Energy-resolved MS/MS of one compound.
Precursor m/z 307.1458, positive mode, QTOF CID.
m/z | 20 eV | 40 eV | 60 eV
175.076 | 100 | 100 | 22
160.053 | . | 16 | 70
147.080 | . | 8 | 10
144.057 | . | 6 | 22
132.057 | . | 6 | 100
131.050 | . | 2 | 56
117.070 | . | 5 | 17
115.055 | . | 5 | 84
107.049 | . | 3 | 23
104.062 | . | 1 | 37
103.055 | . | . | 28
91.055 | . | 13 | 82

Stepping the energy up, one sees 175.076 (C11H11O2+) lose its lead to 132.057 (C9H8O+).
Adduct	[M+H]+
Formula	C16H19FN2O3
Smiles	COc1cccc2cc(C(C)NC(=O)C3(F)CCNC3)oc12
